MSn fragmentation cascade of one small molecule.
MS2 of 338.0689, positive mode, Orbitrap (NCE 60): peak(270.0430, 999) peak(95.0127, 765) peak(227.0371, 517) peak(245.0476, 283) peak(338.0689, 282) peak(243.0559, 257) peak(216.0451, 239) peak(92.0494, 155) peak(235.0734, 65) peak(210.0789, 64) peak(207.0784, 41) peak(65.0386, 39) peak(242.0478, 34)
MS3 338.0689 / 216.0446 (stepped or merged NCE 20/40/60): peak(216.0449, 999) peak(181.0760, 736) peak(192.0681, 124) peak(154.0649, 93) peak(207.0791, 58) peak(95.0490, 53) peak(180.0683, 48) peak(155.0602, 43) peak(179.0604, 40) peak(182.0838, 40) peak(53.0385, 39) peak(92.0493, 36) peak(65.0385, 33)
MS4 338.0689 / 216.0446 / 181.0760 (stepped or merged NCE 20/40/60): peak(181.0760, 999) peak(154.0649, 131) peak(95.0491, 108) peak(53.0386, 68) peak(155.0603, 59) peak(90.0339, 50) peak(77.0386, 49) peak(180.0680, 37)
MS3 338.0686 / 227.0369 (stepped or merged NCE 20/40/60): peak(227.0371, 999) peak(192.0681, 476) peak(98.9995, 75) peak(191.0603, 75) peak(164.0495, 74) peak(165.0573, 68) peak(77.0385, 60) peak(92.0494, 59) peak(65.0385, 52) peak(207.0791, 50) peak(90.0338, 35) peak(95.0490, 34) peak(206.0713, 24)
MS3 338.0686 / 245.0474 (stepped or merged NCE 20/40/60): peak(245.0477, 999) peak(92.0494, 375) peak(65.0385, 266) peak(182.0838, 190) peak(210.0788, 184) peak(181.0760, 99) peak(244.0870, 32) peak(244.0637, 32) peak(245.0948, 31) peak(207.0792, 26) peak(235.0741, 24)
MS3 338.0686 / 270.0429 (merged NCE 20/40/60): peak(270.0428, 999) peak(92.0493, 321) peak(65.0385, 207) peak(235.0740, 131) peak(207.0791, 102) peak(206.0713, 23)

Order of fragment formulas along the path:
C18H13ClN3O2+, minus C5H5NO2 gives C13H8ClN2+
C18H13ClN3O2+, minus C4H4O gives C14H9ClN3O+
1. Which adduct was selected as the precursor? [M+H]+
2. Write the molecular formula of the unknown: C18H12ClN3O2
3. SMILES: O=C(Nc1ccc(Cl)c(-c2nc3ccccc3[nH]2)c1)c1ccco1
